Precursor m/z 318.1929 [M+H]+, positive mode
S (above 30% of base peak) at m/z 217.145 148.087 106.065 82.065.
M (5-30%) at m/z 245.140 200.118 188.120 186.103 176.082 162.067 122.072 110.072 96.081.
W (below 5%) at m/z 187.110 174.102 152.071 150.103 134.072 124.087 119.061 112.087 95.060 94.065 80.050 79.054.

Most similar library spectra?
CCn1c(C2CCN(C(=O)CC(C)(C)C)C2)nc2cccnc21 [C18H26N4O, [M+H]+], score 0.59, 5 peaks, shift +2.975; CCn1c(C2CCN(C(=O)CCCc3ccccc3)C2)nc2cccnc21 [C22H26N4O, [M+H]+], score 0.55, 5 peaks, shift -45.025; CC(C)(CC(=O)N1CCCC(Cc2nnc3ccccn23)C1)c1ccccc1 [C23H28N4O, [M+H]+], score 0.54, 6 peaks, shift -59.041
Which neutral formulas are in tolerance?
C16H23N5O2 (+1.4 ppm), C13H24FN5O3 (-2.2 ppm), C13H27ClF3N3 (+3.4 ppm), C11H23F4N5O (+5.5 ppm); 15 CHNOPSFCl formulas within 10 ppm
Give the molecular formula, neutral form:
C16H23N5O2
What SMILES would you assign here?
Cc1c(-c2cc(CN3CCCC3C(=O)N(C)C)on2)cnn1C
Name:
1-{[3-(1,5-dimethyl-1H-pyrazol-4-yl)-1,2-oxazol-5-yl]methyl}-N,N-dimethylpyrrolidine-2-carboxamide
Which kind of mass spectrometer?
Bruker timsTOF Pro 2
CE:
40 eV
CCS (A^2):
179.3
